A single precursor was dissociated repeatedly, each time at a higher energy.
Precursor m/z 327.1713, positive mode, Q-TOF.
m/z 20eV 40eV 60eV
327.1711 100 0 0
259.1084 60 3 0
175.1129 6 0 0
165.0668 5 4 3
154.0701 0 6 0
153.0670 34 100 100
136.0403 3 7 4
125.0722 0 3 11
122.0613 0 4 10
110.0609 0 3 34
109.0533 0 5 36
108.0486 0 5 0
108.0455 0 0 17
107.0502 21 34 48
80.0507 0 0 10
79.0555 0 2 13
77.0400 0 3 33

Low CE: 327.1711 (C19H23N2O3+) most intense. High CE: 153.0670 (C7H9N2O2+) most intense.
1. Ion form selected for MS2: [M+H]+
2. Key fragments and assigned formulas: 259.1084 C14H15N2O3+; 153.0670 C7H9N2O2+; 125.0722 C6H9N2O+; 110.0609 C6H8NO+; 109.0533 C6H7NO+; 108.0455 C6H6NO+; 107.0502 C7H7O+; 80.0507 C5H6N+
3. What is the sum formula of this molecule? C19H22N2O3
4. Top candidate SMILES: Cn1ccc(C(=O)NCc2ccccc2OC2CCCC2)cc1=O
